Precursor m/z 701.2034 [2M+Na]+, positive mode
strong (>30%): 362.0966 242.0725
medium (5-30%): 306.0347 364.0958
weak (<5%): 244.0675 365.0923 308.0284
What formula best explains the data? C15H21N3O2S2
Predicted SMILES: Cc1csc(CN(C)c2ccc(S(=O)(=O)C(C)(C)C)nc2)n1
Which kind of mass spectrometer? Bruker timsTOF Pro 2
Energy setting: 40 eV
CCS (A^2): 252.2
